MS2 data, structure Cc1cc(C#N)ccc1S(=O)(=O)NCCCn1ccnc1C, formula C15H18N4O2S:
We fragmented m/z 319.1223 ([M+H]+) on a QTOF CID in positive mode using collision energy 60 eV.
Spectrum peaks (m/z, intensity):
[81.0451 / 22.5% C4H5N2+; 82.0530 / 40.6% C4H6N2+; 83.0607 / 27.9% C4H7N2+; 89.0390 / 65.9% C7H5+; 90.0341 / 2.6% C6H4N+; 95.0610 / 10.4% C5H7N2+; 96.0682 / 9.6% C5H8N2+; 109.0765 / 17.3% C6H9N2+; 111.0919 / 3.2% C6H11N2+; 116.0500 / 100.0% C8H6N+; 123.0919 / 2.9% C7H11N2+; 124.0874 / 4.3% C6H10N3+]
CCS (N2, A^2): 176.1
